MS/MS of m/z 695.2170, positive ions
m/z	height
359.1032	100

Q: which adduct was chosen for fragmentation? [2M+Na]+
What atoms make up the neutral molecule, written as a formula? C16H20N2O4S
Parent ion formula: C32H40N4NaO8S2+
Instrument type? Bruker timsTOF Pro 2
CE: 20 eV
CCS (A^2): 248.3
